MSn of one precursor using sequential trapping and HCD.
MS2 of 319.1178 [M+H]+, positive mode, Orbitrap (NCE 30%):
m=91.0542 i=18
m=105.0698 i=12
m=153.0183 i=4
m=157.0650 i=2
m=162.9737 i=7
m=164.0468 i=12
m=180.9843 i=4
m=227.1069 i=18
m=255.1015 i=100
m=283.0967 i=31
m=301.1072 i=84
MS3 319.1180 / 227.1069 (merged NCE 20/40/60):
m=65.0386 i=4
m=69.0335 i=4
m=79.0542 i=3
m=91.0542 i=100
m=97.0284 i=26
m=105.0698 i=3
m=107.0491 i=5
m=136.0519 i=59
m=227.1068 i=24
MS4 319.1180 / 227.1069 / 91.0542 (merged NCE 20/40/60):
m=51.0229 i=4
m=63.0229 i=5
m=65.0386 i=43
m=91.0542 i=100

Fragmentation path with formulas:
C17H19O6+, minus C2H4O4 gives C15H15O2+, minus C8H8O2 gives C7H7+
What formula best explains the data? C17H18O6
Structural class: Pyranones and derivatives
Structure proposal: O=c1cc(CCc2ccccc2)oc2c1C(O)C(O)C(O)C2O
What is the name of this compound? Agarotetrol
What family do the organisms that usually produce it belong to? Thymelaeaceae
